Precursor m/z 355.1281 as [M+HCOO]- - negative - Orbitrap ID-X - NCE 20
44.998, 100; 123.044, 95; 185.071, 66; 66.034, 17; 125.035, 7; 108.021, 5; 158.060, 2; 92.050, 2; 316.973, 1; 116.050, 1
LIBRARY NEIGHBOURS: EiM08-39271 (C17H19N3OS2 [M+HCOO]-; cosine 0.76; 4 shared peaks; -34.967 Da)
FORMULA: C18H18N2O3
FRAGMENTS: 185.071 C11H9N2O-, 125.035 C5H5N2O2-, 123.044 C7H7O2-, 108.021 C6H4O2-, 66.034 C4H4N-
SMILES: COc1ccccc1OCC#CCNC(=O)Nc1ccccc1
